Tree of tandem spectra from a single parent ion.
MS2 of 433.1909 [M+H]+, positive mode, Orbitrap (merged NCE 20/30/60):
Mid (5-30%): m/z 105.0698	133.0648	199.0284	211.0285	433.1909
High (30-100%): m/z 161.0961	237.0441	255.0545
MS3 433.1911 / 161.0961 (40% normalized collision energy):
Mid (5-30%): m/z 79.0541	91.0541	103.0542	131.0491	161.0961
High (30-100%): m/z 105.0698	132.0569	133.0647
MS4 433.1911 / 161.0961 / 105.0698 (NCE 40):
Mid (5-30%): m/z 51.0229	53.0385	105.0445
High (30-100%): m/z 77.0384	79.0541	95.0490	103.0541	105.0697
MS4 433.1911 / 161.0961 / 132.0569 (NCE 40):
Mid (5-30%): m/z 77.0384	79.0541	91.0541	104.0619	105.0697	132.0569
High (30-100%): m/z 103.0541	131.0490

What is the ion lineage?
C21H29N4O4S+, minus C10H16N4O3S gives C11H13O+, minus C3H4O gives C8H9+
C21H29N4O4S+, minus C10H16N4O3S gives C11H13O+, minus C2H5 gives C9H8O+
Which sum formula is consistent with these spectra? C21H28N4O4S
Identity: 8-butan-2-ylsulfanyl-7-[3-(4-ethylphenoxy)-2-hydroxypropyl]-3-methylpurine-2,6-dione
Canonical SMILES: CCc1ccc(OCC(O)Cn2c(SC(C)CC)nc3c2c(=O)[nH]c(=O)n3C)cc1
